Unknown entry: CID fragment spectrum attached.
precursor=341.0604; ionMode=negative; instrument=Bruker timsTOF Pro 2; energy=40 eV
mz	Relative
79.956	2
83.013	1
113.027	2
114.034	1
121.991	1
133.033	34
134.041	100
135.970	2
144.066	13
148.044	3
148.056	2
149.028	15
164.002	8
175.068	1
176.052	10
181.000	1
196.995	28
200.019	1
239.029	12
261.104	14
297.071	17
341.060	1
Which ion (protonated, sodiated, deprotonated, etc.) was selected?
[M-H]-
Which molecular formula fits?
C14H15FN2O5S
Inferred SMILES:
O=C(O)CC1COCCN1S(=O)(=O)c1c[nH]c2cccc(F)c12
